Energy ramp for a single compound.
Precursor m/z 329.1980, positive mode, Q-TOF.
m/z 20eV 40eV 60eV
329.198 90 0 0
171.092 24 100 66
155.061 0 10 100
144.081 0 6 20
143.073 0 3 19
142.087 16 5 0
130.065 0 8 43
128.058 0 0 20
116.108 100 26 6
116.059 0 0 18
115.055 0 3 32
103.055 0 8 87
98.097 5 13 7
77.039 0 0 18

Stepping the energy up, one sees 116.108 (C6H14NO+) lose its lead to 155.061 (C10H7N2+).
1. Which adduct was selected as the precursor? [M+H]+
2. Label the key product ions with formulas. 171.092 C11H11N2+; 155.061 C10H7N2+; 142.087 C7H12NO2+; 128.058 C5H8N2O2+; 116.108 C6H14NO+; 116.059 C4H8N2O2+; 98.097 C6H12N+; 77.039 C6H5+
3. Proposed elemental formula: C18H24N4O2
4. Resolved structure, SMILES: CC1CN(C(=O)NCc2cccc(-c3cnn(C)c3)c2)CC1CO
5. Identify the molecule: (3S,4S)-3-(hydroxymethyl)-4-methyl-N-{[3-(1-methyl-1H-pyrazol-4-yl)phenyl]methyl}pyrrolidine-1-carboxamide
